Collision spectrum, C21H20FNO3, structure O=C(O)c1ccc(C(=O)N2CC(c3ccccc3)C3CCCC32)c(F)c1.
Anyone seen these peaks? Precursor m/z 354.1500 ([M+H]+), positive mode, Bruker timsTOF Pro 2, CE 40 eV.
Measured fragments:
Peak m/z  I
167.0146  100
129.0704  10
91.0549  9
184.0411  4
103.0550  3
143.0861  3
121.0653  2
166.0305  2
